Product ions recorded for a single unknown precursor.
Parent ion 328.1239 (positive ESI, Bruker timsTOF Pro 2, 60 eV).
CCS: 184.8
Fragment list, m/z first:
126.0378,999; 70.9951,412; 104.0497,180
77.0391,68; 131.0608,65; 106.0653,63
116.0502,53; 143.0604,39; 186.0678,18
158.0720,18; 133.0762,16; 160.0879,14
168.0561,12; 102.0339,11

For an [M+H]+ ion, the uncharged species has mass 328.1239 - 1.0073 = 327.1166 Da.
Formula: C16H17N5OS, +3.8 ppm, RDBE 11 (one of 50 candidates at 10 ppm).
Diagnostic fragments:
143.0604 C9H7N2+, loss of C7H11N3OS
126.0378 C6H8NS+, loss of C10H10N4O
77.0391 C6H5+, loss of C10H13N5OS; phenyl
Substructures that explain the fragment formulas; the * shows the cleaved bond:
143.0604 *c1cnn(-c2ccccc2)c1
126.0378 *Cc1csc(CC)n1
77.0391 *c1ccccc1
The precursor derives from 3-[(2-ethyl-1,3-thiazol-4-yl)methyl]-1-(1-phenyl-1H-pyrazol-4-yl)urea (C16H17N5OS), SMILES O=C(NCc1csc(CC)n1)Nc1cnn(-c2ccccc2)c1.
